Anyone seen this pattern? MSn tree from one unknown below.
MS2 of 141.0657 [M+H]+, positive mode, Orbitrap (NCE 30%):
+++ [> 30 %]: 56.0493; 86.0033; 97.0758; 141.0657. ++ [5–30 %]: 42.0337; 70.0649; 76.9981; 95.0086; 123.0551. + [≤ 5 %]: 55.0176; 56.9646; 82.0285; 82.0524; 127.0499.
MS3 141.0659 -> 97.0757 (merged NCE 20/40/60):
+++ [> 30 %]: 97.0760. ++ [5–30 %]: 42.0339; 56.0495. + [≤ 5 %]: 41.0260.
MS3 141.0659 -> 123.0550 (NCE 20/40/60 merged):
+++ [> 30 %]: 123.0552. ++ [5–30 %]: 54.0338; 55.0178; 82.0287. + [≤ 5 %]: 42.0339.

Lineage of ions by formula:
C6H9N2O2+ -(CO2)-> C5H9N2+
C6H9N2O2+ -(H2O)-> C6H7N2O+
Q: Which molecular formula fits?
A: C6H8N2O2
Q: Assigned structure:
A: Cc1cc(C(=O)O)n(C)n1
